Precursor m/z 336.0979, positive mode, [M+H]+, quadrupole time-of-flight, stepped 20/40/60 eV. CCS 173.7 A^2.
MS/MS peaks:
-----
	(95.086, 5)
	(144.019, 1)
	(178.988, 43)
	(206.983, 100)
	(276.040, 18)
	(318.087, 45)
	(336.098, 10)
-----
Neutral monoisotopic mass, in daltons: 335.0900
Elemental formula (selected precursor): C15H18ClF3NO2+
Which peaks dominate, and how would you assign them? 318.087 C15H16ClF3NO+; 276.040 C12H10ClF3NO+; 206.983 C8H3ClF3O+; 178.988 C7H3ClF3+; 95.086 C7H11+
Which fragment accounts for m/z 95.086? C7H11+
Annotated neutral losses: H2O (water) to 318.087
Formula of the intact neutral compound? C15H17ClF3NO2
How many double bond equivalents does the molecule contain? 6
Which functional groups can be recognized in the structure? amide; alcohol; benzene ring; pyrrolidine; trifluoromethyl; aryl chloride
Q: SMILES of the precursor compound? CC(O)CC1CCCN1C(=O)c1ccc(Cl)c(C(F)(F)F)c1
